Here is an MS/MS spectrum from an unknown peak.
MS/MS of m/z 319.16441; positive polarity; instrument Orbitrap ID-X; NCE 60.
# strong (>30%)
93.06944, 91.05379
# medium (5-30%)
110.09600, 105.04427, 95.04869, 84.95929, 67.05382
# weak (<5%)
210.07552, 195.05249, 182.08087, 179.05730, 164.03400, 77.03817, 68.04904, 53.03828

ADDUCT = [M+H]+
FORMULA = C17H22N2O4
SMILES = COc1cc(NC(=O)N2C3C=CCC2CC3)cc(OC)c1OC
